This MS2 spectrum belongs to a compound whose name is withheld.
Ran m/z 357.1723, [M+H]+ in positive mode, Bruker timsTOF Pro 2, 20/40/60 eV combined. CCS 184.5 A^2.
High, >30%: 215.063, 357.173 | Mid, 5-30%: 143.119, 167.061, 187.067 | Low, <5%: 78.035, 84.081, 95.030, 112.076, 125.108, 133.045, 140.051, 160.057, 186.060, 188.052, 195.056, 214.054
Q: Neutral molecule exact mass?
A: 356.1649
Q: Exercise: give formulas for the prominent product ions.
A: 215.063 C12H8FN2O+; 187.067 C11H8FN2+; 143.119 C7H15N2O+
Q: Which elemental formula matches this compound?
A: C19H21FN4O2
Q: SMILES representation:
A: CNC(=O)C1(C)CCN(C(=O)c2cccnc2Nc2cccc(F)c2)C1
